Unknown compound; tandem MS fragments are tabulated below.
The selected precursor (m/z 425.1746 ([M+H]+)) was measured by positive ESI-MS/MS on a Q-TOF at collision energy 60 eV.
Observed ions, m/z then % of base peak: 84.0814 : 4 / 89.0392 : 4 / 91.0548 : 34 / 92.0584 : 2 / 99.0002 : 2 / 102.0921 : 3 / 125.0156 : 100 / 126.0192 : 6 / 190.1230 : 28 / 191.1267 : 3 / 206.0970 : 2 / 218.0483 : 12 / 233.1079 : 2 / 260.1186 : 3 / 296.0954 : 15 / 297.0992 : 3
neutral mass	424.1666
precursor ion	C23H26ClN4O2+
fragments	296.0954 C17H15ClN3+, 218.0483 C11H9ClN3+, 190.1230 C12H16NO+, 125.0156 C7H6Cl+, 91.0548 C7H7+
diagnostic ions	125.0156 = chlorobenzyl; 91.0548 = benzyl/tropylium; 84.0814 = tetrahydropyridinium (piperidine type)
formula	C23H25ClN4O2
rdbe	13
groups	amide, alcohol, tertiary amine, benzene ring, piperidine, pyrazole, aryl chloride
smiles	O=C(Nc1cnn(Cc2ccc(Cl)cc2)c1)C(c1ccccc1)N1CCC(O)CC1
name	N-{1-[(4-chlorophenyl)methyl]-1H-pyrazol-4-yl}-2-(4-hydroxypiperidin-1-yl)-2-phenylacetamide
